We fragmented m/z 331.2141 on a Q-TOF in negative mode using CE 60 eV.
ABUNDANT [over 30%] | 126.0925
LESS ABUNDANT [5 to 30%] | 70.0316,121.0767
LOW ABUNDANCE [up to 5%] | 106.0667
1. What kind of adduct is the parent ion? [M-H]-
2. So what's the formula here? C18H28N4O2
3. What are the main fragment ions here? 126.0925 C7H12NO-; 121.0767 C7H9N2-; 106.0667 C7H8N-; 70.0316 C3H4NO-
4. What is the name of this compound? 3-(cyclohexylformamido)-N-[(4,5,6,7-tetrahydro-2H-indazol-3-yl)methyl]propanamide
5. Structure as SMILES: O=C(CCNC(=O)C1CCCCC1)NCc1[nH]nc2c1CCCC2
